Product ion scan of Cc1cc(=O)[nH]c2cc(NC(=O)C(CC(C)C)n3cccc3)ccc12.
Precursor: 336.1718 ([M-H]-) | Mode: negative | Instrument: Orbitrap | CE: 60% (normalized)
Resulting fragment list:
41.9981:28[CNO-] 66.0344:572[C4H4N-] 156.0448:21[C10H6NO-] 173.0712:999[C10H9N2O-] 199.0505:246[C11H7N2O2-] 269.1286:37[C16H17N2O2-]
